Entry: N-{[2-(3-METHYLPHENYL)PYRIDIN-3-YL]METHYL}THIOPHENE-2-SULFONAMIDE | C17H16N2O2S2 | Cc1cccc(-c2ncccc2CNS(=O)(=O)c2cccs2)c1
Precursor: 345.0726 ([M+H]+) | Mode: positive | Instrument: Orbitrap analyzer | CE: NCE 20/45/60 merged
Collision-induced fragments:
large: [345.0722,182.0963,167.0727]
medium: [197.1070,183.0914,181.0883,180.0805]
